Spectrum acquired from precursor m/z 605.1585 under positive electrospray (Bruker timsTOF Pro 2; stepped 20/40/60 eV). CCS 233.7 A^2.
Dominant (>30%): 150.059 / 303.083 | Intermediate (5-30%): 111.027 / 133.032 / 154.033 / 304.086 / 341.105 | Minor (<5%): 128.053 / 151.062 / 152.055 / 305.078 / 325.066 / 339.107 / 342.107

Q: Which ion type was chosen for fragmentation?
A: [2M+H]+
Q: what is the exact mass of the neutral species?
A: 302.0759
Q: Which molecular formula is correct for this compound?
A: C12H18N2O3S2
Q: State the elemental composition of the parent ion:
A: C24H37N4O6S4+
Q: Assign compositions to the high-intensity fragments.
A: 303.083 C12H19N2O3S2+; 150.059 C5H12NO2S+; 111.027 C6H7S+
Q: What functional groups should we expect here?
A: sulfone; urea; thiophene
Q: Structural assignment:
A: O=C(NCCc1cccs1)NC1CCCS(=O)(=O)C1
